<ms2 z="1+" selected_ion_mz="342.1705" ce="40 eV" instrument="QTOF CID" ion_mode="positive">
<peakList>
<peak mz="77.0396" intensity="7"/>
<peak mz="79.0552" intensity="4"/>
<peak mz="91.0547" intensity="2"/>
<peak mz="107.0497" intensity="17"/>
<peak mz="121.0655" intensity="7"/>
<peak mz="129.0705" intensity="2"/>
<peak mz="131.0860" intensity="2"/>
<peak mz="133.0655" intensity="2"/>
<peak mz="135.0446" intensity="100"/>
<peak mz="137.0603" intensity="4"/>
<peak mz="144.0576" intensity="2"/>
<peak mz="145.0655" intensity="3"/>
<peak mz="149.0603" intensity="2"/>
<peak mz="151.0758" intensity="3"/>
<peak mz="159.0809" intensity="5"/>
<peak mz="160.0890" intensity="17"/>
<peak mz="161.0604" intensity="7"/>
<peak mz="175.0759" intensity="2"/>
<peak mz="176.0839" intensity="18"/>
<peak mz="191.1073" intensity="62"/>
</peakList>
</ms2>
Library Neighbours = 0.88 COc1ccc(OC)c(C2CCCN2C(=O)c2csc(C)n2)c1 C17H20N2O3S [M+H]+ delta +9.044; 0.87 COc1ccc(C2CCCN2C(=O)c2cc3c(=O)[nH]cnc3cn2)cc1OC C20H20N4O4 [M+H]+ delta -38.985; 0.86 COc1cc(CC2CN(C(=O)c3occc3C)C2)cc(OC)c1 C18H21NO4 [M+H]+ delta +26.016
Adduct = [M+H]+
Candidate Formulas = C12H25ClFN5O3 (+0.7 ppm), C20H23NO4 (+1.5 ppm), C13H20F5N5 (-1.9 ppm), C14H25F2NO6 (-5.2 ppm), C14H28ClNO6 (+7.9 ppm); 41 CHNOPSFCl formulas within 10 ppm
Formula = C20H23NO4
Precursor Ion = C20H24NO4+
Smiles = N1(C(=O)c2cc(C)ccc2O)CC(Cc2cc(OC)cc(OC)c2)C1
